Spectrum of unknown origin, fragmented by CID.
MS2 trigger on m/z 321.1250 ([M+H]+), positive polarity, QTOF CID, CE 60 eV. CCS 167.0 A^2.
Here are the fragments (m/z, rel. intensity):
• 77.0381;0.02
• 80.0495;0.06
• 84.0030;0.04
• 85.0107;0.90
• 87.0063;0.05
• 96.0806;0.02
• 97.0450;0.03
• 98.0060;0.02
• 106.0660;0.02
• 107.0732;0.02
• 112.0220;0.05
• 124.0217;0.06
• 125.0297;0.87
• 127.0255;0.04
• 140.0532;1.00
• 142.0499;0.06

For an [M+H]+ ion, the uncharged species has mass 321.1250 - 1.0073 = 320.1177 Da.
Note: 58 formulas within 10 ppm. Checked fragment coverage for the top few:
C13H18F2N2O5 -2.0 ppm, 100%
C14H19F3N2OS +2.2 ppm, 100%
C14H22F2N2S2 -4.8 ppm, 100%
C16H20N2O3S -5.4 ppm, 100%
C17H18F2N2S +5.8 ppm, 100%
Fragment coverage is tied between C14H19F3N2OS and C13H18F2N2O5; the assignment is C14H19F3N2OS (+2.2 ppm, RDBE 5).
Key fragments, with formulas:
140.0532 C7H10NS+, loss of C7H10F3NO
125.0297 C6H7NS+, loss of C8H13F3NO
124.0217 C6H6NS+, loss of C8H14F3NO
112.0220 C5H6NS+, loss of C9H14F3NO
97.0450 C6H6F+, loss of C8H14F2N2OS
80.0495 C5H6N+, loss of C9H14F3NOS
Thus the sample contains N-[1-(2-ethyl-1,3-thiazol-4-yl)ethyl]-1-(trifluoromethyl)cyclopentane-1-carboxamide (C14H19F3N2OS), drawn as CCc1nc(C(C)NC(=O)C2(C(F)(F)F)CCCC2)cs1.
